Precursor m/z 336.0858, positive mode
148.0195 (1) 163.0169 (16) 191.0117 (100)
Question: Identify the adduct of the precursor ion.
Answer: [M+H]+
Question: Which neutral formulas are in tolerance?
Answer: C14H13F4NO4 (+1.4 ppm), C13H18ClNO7 (+4.0 ppm), C17H12F3NO3 (+4.8 ppm), C15H9N7O3 (+5.5 ppm); 86 CHNOPSFCl formulas within 10 ppm
Question: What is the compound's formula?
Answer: C14H13F4NO4
Question: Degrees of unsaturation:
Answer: 7
Question: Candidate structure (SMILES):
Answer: c1cc(F)cc(C(F)(F)F)c1C(=O)N1CCOC(C(=O)OC)C1
Question: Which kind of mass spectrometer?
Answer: Bruker timsTOF Pro 2
Question: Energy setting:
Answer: 40 eV
Question: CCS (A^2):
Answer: 161.2
